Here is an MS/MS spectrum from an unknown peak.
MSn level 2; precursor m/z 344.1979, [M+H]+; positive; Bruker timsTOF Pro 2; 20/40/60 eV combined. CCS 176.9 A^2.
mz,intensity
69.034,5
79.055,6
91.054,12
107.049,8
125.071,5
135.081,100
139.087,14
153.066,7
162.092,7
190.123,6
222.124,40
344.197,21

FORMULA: C19H25N3O3
SMILES: CC1CC1c1ccc(CN(Cc2cc(=O)n(C)c(=O)n2C)C2CC2)o1
